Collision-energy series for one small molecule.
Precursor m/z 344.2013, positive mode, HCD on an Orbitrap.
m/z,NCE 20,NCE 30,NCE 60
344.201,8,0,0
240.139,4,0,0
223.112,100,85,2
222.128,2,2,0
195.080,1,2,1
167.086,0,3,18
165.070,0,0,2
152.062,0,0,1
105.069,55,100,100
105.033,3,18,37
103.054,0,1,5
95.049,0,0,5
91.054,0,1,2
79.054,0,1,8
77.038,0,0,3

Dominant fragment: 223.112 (C16H15O+) at low energy, 105.069 (C8H9+) at high energy.
{"adduct": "[M+H]+", "formula": "C24H25NO", "smiles": "CC(c1ccccc1)N1CCC1C(O)(c1ccccc1)c1ccccc1"}
